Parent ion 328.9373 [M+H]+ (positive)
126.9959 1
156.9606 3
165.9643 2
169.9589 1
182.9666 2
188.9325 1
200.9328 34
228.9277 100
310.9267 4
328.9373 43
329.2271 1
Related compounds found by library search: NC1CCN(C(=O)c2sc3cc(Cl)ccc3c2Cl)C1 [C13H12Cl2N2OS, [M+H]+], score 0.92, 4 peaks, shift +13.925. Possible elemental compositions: C12H6Cl2N2OS2 (+0.5 ppm), C10H8Cl2FO3PS (+2.3 ppm), C9H2FN4O3PS2 (+3.1 ppm), C11H2Cl2N2O6 (+3.1 ppm), C7HCl2F3N6S (-3.8 ppm); 25 CHNOPSFCl formulas within 5 ppm. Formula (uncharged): C12H6Cl2N2OS2. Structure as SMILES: O=C(Nc1nccs1)c1sc2cc(Cl)ccc2c1Cl. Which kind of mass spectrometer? Orbitrap ID-X. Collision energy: merged NCE 20/30/60.
